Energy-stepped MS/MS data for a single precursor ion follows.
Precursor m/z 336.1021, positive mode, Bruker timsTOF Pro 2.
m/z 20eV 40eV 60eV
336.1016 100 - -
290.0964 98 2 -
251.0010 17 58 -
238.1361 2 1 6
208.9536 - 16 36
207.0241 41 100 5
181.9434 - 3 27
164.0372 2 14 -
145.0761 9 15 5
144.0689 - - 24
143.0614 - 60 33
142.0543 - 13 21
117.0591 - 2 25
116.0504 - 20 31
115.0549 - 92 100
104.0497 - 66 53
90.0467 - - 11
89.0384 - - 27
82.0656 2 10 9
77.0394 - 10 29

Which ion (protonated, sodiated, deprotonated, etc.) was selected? [M+H]+
Fragment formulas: 290.0964 C14H16N3O2S+, 207.0241 C9H7N2O2S+, 164.0372 C5H10NO3S+, 145.0761 C9H9N2+, 144.0689 C9H8N2+, 143.0614 C9H7N2+, 77.0394 C6H5+
What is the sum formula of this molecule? C15H17N3O4S
Resolved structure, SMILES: CC1(C(=O)O)CCN(S(=O)(=O)c2cnn(-c3ccccc3)c2)C1
Library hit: 3-methyl-1-[(1-phenyl-1H-pyrazol-4-yl)sulfonyl]pyrrolidine-3-carboxylic acid
